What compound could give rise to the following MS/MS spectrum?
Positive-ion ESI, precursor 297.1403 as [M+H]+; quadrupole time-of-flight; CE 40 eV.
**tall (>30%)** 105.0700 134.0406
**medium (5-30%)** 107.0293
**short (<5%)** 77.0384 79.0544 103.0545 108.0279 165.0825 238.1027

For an [M+H]+ ion, the uncharged species has mass 297.1403 - 1.0073 = 296.1330 Da.
Elemental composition C18H17FN2O (+1.8 ppm, RDBE 11), picked from 28 formulas within 10 ppm.
Interpreting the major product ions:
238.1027 C16H13FN+, loss of C2H5NO
134.0406 C8H5FN+, loss of C10H13NO
107.0293 C7H4F+, loss of C11H14N2O
105.0700 C8H9+, loss of C10H9FN2O
Structural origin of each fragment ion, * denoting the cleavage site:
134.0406 *Cc1cc(C#N)ccc1F
107.0293 *Cc1cc(*)ccc1F
105.0700 *Cc1ccc(C)cc1
We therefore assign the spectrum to Cc1ccc(CC(=O)N(C)Cc2cc(C#N)ccc2F)cc1, a compound of formula C18H17FN2O.
